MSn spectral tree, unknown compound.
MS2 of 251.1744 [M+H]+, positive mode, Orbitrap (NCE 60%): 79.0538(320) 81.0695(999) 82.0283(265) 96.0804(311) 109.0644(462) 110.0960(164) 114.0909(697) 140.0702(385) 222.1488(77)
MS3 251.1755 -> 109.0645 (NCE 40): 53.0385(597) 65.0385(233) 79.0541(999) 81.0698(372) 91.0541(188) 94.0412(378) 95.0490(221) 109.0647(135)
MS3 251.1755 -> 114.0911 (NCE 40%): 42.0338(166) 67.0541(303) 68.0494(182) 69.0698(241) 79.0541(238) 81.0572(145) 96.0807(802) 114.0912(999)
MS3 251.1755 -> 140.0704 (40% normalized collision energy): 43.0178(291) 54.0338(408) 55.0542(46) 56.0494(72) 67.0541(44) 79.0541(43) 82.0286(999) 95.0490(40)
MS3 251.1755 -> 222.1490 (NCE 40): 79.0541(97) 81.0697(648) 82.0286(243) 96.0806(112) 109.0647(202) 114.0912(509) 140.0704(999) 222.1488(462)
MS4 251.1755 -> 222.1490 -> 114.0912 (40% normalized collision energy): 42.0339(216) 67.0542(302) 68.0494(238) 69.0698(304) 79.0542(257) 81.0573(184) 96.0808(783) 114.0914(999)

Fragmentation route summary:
C14H23N2O2+ -(C7H14N2O)-> C7H9O+
C14H23N2O2+ -(C8H11NO)-> C6H12NO+
C14H23N2O2+ -(C7H13N)-> C7H10NO2+
C14H23N2O2+ -(CH3N)-> C13H20NO2+ -(C7H8O)-> C6H12NO+
Elemental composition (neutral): C14H22N2O2. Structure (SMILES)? O=C(C1CC12CCNCC2)N1CC2CCC(C1)O2. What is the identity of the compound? 3-{6-azaspiro[2.5]octane-1-carbonyl}-8-oxa-3-azabicyclo[3.2.1]octane.
